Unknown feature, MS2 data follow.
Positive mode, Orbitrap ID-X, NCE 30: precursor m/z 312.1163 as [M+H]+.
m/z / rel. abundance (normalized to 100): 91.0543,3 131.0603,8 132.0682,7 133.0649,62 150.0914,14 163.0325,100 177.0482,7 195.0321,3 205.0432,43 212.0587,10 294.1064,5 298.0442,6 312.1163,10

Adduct [M+H]+ -> M = 312.1163 - 1.0073 = 311.1090 Da
Formula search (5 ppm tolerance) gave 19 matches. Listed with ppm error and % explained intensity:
C16H19ClFNO2 +0.6 ppm, 83%
C17H17N3OS -0.7 ppm, 93%
C14H18FN3O2S -4.3 ppm, 91%
best_formula=C17H17N3OS ppm_error=-0.7 rdbe=11
Assign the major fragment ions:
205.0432 C10H9N2OS+, loss of C7H9N
163.0325 C8H7N2S+, loss of C9H11NO
150.0914 C9H12NO+, loss of C8H6N2S
133.0649 C9H9O+, loss of C8H9N3S
131.0603 C8H7N2+, loss of C9H11NOS
Fragment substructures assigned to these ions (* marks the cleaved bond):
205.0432 *C(=O)CSCc1nc2ccccc2[nH]1
163.0325 *SCc1nc2ccccc2[nH]1
150.0914 *CC(=O)Nc1ccc(C)cc1
131.0603 *Cc1nc2ccccc2[nH]1
ID: c1(NC(=O)CSCc2nc3ccccc3[nH]2)ccc(C)cc1  FORMULA: C17H17N3OS
